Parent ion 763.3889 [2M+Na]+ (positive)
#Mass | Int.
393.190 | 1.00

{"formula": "C20H26N4O3", "fragments": "393.190 C20H26N4NaO3+", "instrument": "Bruker timsTOF Pro 2", "collision_energy": "20 eV", "ccs": "270.9"}
